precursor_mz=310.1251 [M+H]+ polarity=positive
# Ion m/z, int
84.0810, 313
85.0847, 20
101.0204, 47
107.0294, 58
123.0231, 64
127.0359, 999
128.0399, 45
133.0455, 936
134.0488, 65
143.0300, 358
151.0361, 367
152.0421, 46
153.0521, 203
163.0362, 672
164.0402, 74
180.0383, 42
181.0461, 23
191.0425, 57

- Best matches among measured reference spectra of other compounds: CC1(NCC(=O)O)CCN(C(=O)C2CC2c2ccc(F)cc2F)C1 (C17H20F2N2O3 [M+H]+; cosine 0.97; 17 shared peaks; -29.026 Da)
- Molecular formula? C16H17F2NO3
- Product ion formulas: 163.0362 C10H5F2+, 151.0361 C9H5F2+, 127.0359 C7H5F2+
- Name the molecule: (2R)-1-[2-(2,4-difluorophenyl)cyclopropanecarbonyl]piperidine-2-carboxylic acid
- Elucidated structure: Fc1ccc(C2CC2C(=O)N2CCCCC2C(=O)O)c(F)c1
- Which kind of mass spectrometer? Bruker timsTOF Pro 2
- CE: 60 eV
- CCS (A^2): 167.9
